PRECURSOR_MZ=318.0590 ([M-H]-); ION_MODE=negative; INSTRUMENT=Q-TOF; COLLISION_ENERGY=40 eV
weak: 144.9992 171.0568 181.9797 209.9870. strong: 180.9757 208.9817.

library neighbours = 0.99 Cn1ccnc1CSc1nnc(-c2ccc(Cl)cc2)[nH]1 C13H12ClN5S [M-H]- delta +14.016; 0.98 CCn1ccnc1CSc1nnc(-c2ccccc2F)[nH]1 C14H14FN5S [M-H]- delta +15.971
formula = C14H14ClN5S
fragments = 208.9817 C8H4ClN3S-
smiles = CCn1ccnc1CSc1nnc(-c2ccc(Cl)cc2)[nH]1
